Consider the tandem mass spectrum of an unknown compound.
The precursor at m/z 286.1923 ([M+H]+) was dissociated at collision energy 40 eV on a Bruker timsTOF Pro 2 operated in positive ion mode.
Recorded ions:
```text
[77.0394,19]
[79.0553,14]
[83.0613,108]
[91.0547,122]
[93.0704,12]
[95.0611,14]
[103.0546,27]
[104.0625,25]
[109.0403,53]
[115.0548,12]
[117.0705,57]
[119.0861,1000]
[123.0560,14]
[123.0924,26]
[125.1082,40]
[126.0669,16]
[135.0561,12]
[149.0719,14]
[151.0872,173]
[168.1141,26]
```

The [M+H]+ assignment implies a neutral mass of 286.1923 - 1.0073 = 285.1850 Da.
Within 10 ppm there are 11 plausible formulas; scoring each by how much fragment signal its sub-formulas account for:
C14H24FN3O2 -0.8 ppm, 86%
C17H23N3O +3.2 ppm, 93%
C10H20FN9 +8.6 ppm, 75%
C14H27N3OS -8.6 ppm, 86%
Formula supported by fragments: C17H23N3O, +3.2 ppm, RDBE 8.
Breaking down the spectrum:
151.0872 C8H11N2O+, loss of C9H13N
125.1082 C7H13N2+, loss of C10H11NO
119.0861 C9H11+, loss of C8H13N3O
117.0705 C9H9+, loss of C8H15N3O
109.0403 C5H5N2O+, loss of C12H19N
91.0547 C7H7+, loss of C10H17N3O; benzyl/tropylium
83.0613 C4H7N2+, loss of C13H17NO
Possible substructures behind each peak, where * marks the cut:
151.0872 *C(=O)c1c(C)n[nH]c1C(C)C
125.1082 *c1c(C)n[nH]c1C(C)C
119.0861 *Cc1ccc(C)cc1C
117.0705 *Cc1ccc(C)cc1C
The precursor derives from N-[(2,4-dimethylphenyl)methyl]-3-methyl-5-(propan-2-yl)-1H-pyrazole-4-carboxamide (C17H23N3O), SMILES Cc1ccc(CNC(=O)c2c(C)n[nH]c2C(C)C)c(C)c1.
